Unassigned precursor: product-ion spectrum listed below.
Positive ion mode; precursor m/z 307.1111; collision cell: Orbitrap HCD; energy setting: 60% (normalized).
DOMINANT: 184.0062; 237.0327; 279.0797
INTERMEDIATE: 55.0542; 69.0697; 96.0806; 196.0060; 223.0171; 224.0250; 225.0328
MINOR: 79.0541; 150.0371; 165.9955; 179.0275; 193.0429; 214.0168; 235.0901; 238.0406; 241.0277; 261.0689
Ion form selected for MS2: [M+H]+. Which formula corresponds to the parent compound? C15H18N2O3S. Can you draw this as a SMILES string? CCOC(=O)c1sc2nc3n(c(=O)c2c1C)CCCCC3.
